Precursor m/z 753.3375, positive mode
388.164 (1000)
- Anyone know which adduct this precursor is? [2M+Na]+
- State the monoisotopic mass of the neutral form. 365.1739
- Which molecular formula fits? C21H23N3O3
- Label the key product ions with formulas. 388.164 C21H23N3NaO3+
- Rings/DBs: 12
- Instrument: Bruker timsTOF Pro 2
- Which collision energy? 20 eV
- CCS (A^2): 260.3
